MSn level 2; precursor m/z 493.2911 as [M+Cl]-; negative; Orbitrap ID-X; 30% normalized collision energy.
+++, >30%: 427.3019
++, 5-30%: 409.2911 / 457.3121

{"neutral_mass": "458.3217", "precursor_ion": "C21H42ClN6O5-", "fragments": "427.3019 C20H39N6O4-", "formula": "C21H42N6O5", "rdbe": "4", "groups": "amide; alcohol; primary amine", "smiles": "CC(C)CC(N)C(=O)NC(CO)C(=O)NC(CCCCN)C(=O)NC(CC(C)C)C(N)=O", "name": "LSKL, Inhibitor of Thrombospondin (TSP-1)"}
